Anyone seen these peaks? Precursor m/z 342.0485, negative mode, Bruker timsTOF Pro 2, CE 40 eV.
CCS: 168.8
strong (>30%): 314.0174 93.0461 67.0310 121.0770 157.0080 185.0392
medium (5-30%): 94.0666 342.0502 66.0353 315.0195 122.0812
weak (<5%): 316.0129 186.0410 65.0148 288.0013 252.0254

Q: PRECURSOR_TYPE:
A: [M-H]-
Q: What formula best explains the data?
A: C14H15ClFN3O2S
Q: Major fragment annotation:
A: 314.0174 C12H10ClFN3O2S-; 121.0770 C7H9N2-; 93.0461 C5H5N2-
Q: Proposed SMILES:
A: C1CC(n2nccc2S(=O)(=O)Nc2c(C)cc(F)cc2Cl)C1
